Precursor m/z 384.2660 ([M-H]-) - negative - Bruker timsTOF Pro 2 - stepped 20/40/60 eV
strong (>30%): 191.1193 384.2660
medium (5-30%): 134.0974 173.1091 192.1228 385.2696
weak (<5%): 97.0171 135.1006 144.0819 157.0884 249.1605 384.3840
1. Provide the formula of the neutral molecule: C23H35N3O2
2. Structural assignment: Cc1cc(C)c(NC(=O)CNC(=O)CN2CCC3(CCCCCC3)C2)c(C)c1
